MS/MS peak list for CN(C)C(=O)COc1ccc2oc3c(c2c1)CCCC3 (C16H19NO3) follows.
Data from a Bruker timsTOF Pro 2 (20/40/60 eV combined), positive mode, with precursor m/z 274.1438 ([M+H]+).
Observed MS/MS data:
- 115.0550 (11) C9H7+;
- 131.0499 (12) C9H7O+;
- 160.0528 (71) C10H8O2+;
- 171.0815 (23) C12H11O+;
- 173.0971 (19) C12H13O+;
- 187.0764 (19) C12H11O2+;
- 188.0842 (63) C12H12O2+;
- 201.0919 (100) C13H13O2+;
- 229.0866 (16) C14H13O3+;
- 274.1445 (62) C16H20NO3+
CCS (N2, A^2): 171.4
